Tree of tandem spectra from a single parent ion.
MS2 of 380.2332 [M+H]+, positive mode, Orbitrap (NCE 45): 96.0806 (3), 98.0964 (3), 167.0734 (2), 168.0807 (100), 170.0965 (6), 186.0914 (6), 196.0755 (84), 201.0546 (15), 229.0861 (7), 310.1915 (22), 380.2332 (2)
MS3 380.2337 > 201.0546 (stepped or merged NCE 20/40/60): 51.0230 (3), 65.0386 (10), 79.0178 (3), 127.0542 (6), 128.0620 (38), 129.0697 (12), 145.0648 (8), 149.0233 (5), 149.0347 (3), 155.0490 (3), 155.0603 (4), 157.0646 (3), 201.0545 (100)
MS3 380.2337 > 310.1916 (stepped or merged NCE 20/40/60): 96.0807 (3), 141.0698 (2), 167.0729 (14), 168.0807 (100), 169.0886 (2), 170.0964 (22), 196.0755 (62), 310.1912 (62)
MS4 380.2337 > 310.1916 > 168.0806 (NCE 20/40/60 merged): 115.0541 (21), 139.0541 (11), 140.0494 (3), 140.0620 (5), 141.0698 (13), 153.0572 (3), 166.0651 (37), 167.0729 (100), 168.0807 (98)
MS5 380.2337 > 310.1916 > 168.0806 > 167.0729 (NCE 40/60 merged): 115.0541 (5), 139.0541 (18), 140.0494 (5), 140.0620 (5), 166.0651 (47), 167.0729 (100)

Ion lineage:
C23H30N3O2+ -(C4H6O)-> C19H24N3O+ -(C7H14N2O)-> C12H10N+ -(H)-> C12H9N+
{"formula": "C23H29N3O2", "smiles": "CC(C)C(=O)NCC1CCCN(C(=O)c2c3c(nc4ccccc24)CCC3)C1"}
